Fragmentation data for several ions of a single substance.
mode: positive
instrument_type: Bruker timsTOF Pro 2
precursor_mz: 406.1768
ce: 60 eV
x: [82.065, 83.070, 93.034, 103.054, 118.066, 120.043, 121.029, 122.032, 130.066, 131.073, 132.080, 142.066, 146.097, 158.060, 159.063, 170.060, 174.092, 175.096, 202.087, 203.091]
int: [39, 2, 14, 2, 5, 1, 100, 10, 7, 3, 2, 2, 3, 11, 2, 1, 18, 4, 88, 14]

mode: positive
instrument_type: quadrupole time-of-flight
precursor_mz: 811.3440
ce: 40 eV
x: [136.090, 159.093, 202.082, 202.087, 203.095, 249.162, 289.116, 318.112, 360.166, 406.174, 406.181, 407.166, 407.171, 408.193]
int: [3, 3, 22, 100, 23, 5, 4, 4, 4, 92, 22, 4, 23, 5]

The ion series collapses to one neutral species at 405.1695 from 406.1768 as [M+H]+, 405.1684 from 811.3440 as [2M+H]+.
Q: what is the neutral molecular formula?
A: C23H23N3O4
Q: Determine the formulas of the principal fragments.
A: from the [M+H]+ precursor, 202.087 C12H12NO2+; 174.092 C11H12NO+; 158.060 C10H8NO+; 130.066 C9H8N+; 82.065 C5H8N+
Q: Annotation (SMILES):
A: O=C(NC(Cc1c[nH]c2ccccc12)C(=O)O)c1ccc(N2CCCCC2=O)cc1
